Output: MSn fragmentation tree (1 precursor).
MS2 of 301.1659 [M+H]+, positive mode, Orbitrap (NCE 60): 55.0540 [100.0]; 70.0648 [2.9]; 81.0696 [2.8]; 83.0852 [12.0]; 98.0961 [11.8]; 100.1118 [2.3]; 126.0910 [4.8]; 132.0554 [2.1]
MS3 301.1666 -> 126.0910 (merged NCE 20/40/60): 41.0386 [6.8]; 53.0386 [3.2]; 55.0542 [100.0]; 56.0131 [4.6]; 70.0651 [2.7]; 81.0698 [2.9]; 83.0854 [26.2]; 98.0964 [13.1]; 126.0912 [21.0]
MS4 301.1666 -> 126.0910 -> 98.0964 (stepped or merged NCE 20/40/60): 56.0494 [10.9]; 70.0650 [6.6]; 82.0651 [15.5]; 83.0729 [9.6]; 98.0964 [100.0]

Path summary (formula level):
C16H21N4O2+ -(C9H9N3O)-> C7H12NO+ -(CO)-> C6H12N+
Q: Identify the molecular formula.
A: C16H20N4O2
Q: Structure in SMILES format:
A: Cc1nc(-c2ccccc2NC(=O)N2CCCCCC2)no1
